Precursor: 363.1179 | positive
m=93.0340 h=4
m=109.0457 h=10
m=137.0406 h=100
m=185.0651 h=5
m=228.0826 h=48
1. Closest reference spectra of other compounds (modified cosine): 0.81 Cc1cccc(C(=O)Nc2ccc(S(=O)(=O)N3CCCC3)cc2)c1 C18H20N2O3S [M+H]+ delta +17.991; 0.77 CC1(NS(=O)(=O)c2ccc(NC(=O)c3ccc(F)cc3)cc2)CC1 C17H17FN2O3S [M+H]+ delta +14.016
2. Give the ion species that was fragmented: [M+H]+
3. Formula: C18H19FN2O3S
4. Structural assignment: Cc1cc(C(=O)Nc2ccc(S(=O)(=O)N3CCCC3)cc2)ccc1F
5. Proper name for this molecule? 4-fluoro-3-methyl-N-[4-(pyrrolidine-1-sulfonyl)phenyl]benzamide
6. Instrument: Bruker timsTOF Pro 2
7. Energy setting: 40 eV
8. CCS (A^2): 192.0
